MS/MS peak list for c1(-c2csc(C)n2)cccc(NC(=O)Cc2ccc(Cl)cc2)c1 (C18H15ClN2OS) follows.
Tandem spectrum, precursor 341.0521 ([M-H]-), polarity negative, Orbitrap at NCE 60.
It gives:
125.016:999 150.994:135 174.001:114
